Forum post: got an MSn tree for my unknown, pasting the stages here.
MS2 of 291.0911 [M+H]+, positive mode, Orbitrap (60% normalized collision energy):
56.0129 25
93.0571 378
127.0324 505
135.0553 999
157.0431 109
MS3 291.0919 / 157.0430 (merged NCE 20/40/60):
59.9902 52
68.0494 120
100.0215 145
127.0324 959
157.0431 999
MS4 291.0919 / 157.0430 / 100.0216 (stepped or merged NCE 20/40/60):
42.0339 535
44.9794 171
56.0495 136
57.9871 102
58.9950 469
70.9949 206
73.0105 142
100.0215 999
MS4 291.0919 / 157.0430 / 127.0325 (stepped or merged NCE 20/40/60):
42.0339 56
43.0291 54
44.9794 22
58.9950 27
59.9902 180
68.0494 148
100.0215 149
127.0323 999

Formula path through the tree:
C13H15N4O2S+, minus C7H6N2O gives C6H9N2OS+, minus C2H3NO gives C4H6NS+
C13H15N4O2S+, minus C7H6N2O gives C6H9N2OS+, minus CH2O gives C5H7N2S+
1. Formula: C13H14N4O2S
2. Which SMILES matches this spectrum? O=C(NCc1cccnc1)Nc1nc2c(s1)COCC2
